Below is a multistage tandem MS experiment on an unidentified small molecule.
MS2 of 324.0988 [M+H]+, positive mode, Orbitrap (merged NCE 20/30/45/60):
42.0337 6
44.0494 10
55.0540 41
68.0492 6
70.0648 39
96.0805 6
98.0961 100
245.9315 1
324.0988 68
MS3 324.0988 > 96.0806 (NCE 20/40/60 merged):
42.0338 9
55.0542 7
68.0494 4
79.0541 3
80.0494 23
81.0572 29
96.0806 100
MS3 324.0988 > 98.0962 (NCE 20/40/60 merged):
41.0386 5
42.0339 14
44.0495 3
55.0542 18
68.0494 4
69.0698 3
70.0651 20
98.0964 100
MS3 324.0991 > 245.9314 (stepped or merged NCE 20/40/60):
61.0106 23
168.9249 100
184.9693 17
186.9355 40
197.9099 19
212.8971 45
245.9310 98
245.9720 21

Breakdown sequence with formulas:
C12H17F3N3O2S+ -(C6H7F3N2O2S)-> C6H10N+
C12H17F3N3O2S+ -(C6H5F3N2O2S)-> C6H12N+
Q: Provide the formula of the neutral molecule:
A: C12H16F3N3O2S
Q: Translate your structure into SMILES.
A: CN1CCC(NS(=O)(=O)c2cccnc2C(F)(F)F)CC1
